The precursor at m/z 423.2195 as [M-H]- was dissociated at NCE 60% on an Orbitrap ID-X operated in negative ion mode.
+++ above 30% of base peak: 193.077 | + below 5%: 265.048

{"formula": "C27H28N4O", "precursor_ion": "C27H27N4O-", "fragments": "193.077 C13H9N2-", "rdbe": "16", "smiles": "O=C(NCc1ccccc1)C(C1CCNCC1)n1c(-c2ccccc2)nc2ccccc21"}
